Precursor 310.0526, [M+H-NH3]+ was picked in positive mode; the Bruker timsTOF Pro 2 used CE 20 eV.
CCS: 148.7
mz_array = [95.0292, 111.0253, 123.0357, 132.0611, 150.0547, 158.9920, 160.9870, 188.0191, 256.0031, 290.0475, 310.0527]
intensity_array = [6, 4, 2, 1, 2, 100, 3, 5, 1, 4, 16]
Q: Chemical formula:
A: C12H14F4N2O2S
Q: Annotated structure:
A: NC1CCC(C(F)(F)F)N(S(=O)(=O)c2ccccc2F)C1
Q: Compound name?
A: 1-(2-fluorobenzenesulfonyl)-6-(trifluoromethyl)piperidin-3-amine
